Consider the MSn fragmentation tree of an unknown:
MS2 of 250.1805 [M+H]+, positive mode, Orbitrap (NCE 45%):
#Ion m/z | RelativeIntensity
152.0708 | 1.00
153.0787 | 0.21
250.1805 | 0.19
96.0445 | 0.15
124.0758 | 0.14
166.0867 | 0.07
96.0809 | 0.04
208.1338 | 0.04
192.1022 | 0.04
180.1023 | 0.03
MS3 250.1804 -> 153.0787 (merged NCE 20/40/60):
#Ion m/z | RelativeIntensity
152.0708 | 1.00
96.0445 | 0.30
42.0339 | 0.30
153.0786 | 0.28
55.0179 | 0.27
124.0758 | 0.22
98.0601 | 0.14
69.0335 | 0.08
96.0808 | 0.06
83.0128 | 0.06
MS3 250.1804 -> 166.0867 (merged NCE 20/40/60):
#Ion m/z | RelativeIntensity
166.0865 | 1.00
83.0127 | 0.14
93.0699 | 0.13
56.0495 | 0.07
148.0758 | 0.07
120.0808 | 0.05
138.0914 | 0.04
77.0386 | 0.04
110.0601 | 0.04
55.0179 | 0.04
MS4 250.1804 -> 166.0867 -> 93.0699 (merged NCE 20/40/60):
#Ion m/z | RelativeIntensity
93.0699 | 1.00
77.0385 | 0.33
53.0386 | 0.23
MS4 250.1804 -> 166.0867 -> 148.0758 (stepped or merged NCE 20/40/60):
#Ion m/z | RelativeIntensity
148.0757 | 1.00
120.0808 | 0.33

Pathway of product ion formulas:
C15H24NO2+ -(C7H13)-> C8H11NO2+
C15H24NO2+ -(C6H12)-> C9H12NO2+ -(H2O)-> C9H10NO+
1. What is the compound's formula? C15H23NO2
2. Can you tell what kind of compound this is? Pyridines and derivatives / Methylpyridines
3. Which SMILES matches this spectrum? C(Cc1[nH]c(O)c(C)c(=O)c1CCCC)=C(C)C
4. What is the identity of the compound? 5-Butyl-4-hydroxy-3-methyl-6-(3-methylbut-2-enyl)-1H-pyridin-2-one
